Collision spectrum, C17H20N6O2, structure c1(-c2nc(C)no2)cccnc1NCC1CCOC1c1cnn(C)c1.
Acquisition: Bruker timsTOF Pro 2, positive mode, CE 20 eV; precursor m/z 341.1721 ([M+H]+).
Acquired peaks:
s (30-100%): 189.0774 [C9H9N4O+] | m (5-30%): 153.1026 [C8H13N2O+], 165.1027 [C9H13N2O+], 341.1728 [C17H21N6O2+] | w (0-5%): 133.0401 [C7H5N2O+]
